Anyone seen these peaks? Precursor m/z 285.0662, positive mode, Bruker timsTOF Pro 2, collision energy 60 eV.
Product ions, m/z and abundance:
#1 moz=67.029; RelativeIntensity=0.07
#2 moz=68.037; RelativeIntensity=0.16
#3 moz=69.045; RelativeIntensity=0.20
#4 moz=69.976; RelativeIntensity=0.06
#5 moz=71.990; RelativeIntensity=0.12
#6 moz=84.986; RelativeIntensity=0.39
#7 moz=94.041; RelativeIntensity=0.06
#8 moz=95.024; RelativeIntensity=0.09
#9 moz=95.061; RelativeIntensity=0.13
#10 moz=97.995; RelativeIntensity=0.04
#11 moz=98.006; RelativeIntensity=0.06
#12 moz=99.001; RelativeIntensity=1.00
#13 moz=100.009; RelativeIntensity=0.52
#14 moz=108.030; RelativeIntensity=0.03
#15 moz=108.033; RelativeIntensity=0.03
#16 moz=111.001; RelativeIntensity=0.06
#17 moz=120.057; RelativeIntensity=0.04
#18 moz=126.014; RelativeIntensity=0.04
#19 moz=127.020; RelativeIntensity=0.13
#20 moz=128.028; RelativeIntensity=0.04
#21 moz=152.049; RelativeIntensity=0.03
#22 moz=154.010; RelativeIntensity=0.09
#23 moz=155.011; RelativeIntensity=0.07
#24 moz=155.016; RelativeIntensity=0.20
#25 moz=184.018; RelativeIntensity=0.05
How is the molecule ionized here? [M+H]+. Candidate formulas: C7H13FN4O5S (-0.5 ppm), C10H12N4O4S (+3.5 ppm), C17H13ClO2 (-5.2 ppm); 49 CHNOPSFCl formulas within 10 ppm. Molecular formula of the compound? C10H12N4O4S. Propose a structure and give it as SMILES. CC(Sc1nc2c([nH]1)c(=O)n(C)c(=O)n2C)C(=O)O.
